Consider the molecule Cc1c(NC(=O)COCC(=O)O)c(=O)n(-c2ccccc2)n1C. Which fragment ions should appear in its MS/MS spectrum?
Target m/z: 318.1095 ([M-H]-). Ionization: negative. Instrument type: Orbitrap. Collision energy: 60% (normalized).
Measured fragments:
41.9980	75	CNO-
71.0134	87	C3H3O2-
72.9926	274	C2HO3-
75.0083	137	C2H3O3-
92.0501	999
111.0561	82	C5H7N2O-
123.0561	69
214.0623	294	C11H8N3O2-
